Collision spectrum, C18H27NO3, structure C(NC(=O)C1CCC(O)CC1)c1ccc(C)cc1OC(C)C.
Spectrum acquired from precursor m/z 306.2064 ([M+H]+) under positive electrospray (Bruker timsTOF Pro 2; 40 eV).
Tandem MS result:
163.113 (5)
121.066 (100)
105.070 (3)
93.071 (7)
91.055 (5)
81.071 (4)
77.040 (6)
